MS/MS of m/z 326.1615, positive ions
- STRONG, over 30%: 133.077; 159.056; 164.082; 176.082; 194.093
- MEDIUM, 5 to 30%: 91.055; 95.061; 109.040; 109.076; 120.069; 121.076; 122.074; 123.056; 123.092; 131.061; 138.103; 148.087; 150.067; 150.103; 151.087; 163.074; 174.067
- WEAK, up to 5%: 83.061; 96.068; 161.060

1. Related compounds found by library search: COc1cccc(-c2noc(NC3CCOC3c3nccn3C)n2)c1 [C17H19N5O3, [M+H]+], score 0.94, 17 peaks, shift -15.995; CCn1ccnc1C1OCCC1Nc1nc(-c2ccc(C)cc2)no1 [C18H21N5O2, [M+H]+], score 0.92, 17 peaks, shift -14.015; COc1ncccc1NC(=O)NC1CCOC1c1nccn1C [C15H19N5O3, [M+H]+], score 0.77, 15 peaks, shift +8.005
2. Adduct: [M+H]+
3. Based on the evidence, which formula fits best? C17H19N5O2
4. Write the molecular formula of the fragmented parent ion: C17H20N5O2+
5. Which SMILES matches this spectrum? o1nc(-c2ccc(C)cc2)nc1NC1CCOC1c1nccn1C
6. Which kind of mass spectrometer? Bruker timsTOF Pro 2
7. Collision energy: 40 eV
8. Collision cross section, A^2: 176.3
